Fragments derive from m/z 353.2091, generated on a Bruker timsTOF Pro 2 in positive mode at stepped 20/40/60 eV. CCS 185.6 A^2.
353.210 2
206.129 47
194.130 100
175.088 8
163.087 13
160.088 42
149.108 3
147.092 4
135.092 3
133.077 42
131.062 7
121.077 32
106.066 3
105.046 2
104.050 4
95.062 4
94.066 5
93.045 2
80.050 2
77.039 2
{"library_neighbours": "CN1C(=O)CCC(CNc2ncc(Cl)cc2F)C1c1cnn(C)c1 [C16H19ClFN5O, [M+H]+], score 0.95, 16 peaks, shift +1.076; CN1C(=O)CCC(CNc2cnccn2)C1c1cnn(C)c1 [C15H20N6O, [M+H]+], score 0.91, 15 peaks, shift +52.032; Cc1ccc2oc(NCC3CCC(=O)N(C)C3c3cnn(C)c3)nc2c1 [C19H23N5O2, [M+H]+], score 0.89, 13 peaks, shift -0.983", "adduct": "[M+H]+", "candidate_formulas": "C16H33FN2OS2 (0.0 ppm), C19H24N6O (+1.9 ppm), C18H37ClS2 (-2.0 ppm), C24H26F2 (+4.4 ppm), C14H24F4N6 (+5.6 ppm); 36 CHNOPSFCl formulas within 10 ppm", "formula": "C19H24N6O", "fragments": "206.129 C11H16N3O+; 194.130 C10H16N3O+; 160.088 C9H10N3+", "smiles": "Cc1cc(C)c(C#N)c(NCC2CCC(=O)N(C)C2c2cnn(C)c2)n1"}
